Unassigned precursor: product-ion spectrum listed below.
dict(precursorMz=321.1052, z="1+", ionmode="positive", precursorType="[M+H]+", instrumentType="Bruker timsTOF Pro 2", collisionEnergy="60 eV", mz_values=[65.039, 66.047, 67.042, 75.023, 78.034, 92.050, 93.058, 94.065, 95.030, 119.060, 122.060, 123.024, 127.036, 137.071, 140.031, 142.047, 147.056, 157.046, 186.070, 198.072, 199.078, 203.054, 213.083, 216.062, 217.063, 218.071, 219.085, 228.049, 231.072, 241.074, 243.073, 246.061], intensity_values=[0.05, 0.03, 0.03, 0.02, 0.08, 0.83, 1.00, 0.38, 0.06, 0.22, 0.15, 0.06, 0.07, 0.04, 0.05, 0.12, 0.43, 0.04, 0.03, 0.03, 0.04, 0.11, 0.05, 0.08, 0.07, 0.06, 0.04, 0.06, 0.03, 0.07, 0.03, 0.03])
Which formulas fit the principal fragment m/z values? 147.056 C8H7N2O+, 142.047 C7H6F2N+, 122.060 C7H8NO+, 119.060 C7H7N2+, 94.065 C6H8N+, 93.058 C6H7N+, 92.050 C6H6N+, 78.034 C5H4N+. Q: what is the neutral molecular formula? C16H14F2N2O3. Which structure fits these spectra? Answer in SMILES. COC(=O)C(NC(=O)c1cncc(C)c1)c1ccc(F)cc1F.
